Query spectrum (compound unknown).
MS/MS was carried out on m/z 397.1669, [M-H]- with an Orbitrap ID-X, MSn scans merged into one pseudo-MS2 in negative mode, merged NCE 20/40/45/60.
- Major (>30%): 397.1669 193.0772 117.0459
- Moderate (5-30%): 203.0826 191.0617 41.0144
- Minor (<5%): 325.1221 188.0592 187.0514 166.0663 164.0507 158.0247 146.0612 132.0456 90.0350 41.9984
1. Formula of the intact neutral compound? C24H22N4O2
2. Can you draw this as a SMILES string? CN(C)C(=O)Cc1ccc(NC(=O)c2ccc(-n3cnc4ccccc43)cc2)cc1
